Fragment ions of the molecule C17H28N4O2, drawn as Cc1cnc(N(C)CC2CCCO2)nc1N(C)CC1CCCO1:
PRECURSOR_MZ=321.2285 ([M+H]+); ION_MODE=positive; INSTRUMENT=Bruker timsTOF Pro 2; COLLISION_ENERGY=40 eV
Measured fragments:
• 85.066 → 6 (C5H9O+)
• 153.114 → 28 (C7H13N4+)
• 165.114 → 14 (C8H13N4+)
• 208.145 → 6 (C11H18N3O+)
• 235.156 → 11 (C12H19N4O+)
• 237.172 → 65 (C12H21N4O+)
• 249.172 → 6 (C13H21N4O+)
• 321.229 → 100 (C17H29N4O2+)
